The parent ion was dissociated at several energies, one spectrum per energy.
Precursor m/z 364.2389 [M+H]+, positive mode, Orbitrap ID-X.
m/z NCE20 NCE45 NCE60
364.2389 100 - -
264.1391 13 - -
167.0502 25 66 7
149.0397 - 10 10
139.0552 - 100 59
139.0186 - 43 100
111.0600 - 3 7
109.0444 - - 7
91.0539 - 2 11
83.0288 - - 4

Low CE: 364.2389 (C20H31FN3O2+) most intense. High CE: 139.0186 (C7H4FO2+) most intense.
- Chemical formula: C20H30FN3O2
- Can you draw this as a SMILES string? CCOc1c(F)cccc1C(=O)N1CCC(CN2CCN(C)CC2)CC1
